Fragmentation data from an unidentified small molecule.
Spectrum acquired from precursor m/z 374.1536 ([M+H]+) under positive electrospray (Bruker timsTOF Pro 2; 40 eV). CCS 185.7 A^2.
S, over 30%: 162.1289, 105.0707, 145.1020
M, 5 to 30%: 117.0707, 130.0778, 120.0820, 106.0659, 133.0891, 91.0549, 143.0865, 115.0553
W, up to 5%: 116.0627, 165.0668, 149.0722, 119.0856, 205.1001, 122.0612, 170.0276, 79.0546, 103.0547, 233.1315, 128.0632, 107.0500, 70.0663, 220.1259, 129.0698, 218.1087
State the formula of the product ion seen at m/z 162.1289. C11H16N+
Give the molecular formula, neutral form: C19H23N3O3S
Which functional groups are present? sulfonamide, urea, benzene ring
Annotated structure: Cc1ccccc1C1(CNC(=O)NCc2ccc(S(N)(=O)=O)cc2)CC1
